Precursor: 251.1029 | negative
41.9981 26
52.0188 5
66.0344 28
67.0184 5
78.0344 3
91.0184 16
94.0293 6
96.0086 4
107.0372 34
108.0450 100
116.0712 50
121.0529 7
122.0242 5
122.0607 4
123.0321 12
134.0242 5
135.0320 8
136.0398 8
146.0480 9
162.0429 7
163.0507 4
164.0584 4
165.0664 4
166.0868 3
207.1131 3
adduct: [M-H]-
candidate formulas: C13H17FN2S (+2.1 ppm), C10H18F2N2OS (-2.4 ppm), C12H16N2O4 (-3.3 ppm), C12H19ClF2O (+3.7 ppm); 6 CHNOPSFCl formulas within 5 ppm
formula: C12H16N2O4
diagnostic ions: 41.9981 = cyanate
smiles: CCCN(CC(=O)O)C(=O)c1ccc(C)[nH]c1=O
instrument: Orbitrap ID-X
collision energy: NCE 60%
